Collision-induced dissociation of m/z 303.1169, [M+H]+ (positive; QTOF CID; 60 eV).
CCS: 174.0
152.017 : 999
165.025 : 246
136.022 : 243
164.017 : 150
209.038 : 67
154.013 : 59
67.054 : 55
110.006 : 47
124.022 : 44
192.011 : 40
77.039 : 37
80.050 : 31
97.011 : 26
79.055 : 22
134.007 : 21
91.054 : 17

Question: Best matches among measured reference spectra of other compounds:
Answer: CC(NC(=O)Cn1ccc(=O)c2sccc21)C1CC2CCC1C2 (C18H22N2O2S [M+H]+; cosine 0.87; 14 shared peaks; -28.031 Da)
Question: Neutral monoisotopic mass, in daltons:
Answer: 302.1089
Question: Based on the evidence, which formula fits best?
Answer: C16H18N2O2S
Question: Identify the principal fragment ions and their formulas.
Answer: 209.038 C9H9N2O2S+, 192.011 C9H6NO2S+, 165.025 C8H7NOS+, 164.017 C8H6NOS+, 152.017 C7H6NOS+, 136.022 C7H6NS+, 124.022 C6H6NS+, 67.054 C5H7+
Question: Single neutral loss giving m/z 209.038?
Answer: C7H10
Question: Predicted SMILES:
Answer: O=C(Cn1ccc(=O)c2sccc21)NC(C1CC1)C1CC1
